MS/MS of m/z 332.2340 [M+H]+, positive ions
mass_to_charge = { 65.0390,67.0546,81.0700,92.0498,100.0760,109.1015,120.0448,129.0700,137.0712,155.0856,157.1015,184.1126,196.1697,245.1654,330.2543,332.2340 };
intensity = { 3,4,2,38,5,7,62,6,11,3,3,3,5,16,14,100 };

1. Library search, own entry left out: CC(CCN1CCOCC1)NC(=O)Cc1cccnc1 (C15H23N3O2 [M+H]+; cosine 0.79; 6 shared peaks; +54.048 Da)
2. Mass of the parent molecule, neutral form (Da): 331.2260
3. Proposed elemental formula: C19H29N3O2
4. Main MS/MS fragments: 245.1654 C15H21N2O+; 137.0712 C7H9N2O+; 120.0448 C7H6NO+; 109.1015 C8H13+; 92.0498 C6H6N+
5. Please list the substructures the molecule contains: amide; tertiary amine; pyridine; morpholine
6. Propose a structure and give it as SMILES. Cc1ncccc1C(=O)NCC1(CN2CCOCC2)CCCCC1
7. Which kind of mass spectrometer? Bruker timsTOF Pro 2
8. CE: 20/40/60 eV combined
9. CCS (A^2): 181.4
